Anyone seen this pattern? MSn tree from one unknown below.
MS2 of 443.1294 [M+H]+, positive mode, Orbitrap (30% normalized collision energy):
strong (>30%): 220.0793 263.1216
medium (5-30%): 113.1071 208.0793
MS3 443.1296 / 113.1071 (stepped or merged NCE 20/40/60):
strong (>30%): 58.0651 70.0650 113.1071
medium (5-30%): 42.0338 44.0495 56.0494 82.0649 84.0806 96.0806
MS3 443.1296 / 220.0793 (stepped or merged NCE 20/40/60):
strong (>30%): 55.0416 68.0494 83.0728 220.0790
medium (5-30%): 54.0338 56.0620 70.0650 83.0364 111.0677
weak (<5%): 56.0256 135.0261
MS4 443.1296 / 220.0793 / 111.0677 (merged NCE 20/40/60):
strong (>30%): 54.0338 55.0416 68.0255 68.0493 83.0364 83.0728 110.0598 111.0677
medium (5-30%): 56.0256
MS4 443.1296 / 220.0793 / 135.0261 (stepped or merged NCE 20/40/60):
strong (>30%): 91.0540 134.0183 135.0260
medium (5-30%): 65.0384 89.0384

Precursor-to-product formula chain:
C22H24ClN4O2S+, minus C16H11ClN2O2S gives C6H13N2+
C22H24ClN4O2S+, minus C10H10ClN3O gives C12H14NOS+, minus C6H5S gives C6H9NO+
C22H24ClN4O2S+, minus C10H10ClN3O gives C12H14NOS+, minus C4H7NO gives C8H7S+
1. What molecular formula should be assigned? C22H23ClN4O2S
2. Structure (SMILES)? c1(-c2noc(CN3CCCN(C(=O)CSc4ccccc4)CC3)n2)ccc(Cl)cc1
3. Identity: 1-(4-{[3-(4-CHLOROPHENYL)-1,2,4-OXADIAZOL-5-YL]METHYL}-1,4-DIAZEPAN-1-YL)-2-(PHENYLSULFANYL)ETHAN-1-ONE
